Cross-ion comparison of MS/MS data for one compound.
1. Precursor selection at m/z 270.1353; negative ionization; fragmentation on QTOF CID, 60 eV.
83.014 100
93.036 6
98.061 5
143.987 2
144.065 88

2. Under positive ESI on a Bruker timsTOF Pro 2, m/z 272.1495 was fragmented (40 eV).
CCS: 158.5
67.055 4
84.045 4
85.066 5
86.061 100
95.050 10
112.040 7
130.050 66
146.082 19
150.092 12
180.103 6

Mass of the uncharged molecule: 271.1426 from 270.1353 as [M-H]-, 271.1422 from 272.1495 as [M+H]+.
Candidate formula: C13H21NO5
Major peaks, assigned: from the [M-H]- precursor, 144.065 C6H10NO3-, 98.061 C5H8NO-, 93.036 C6H5O-, 83.014 C4H3O2-
Deduced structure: COC1(CC(=O)N2CCOCC2CC(=O)O)CCC1
